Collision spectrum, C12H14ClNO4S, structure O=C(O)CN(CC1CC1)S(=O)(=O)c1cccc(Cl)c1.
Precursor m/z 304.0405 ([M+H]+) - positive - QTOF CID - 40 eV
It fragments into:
111.000,100 C6H4Cl+ | 139.007,8 | 174.962,39 C6H4ClO2S+
CCS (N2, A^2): 164.8
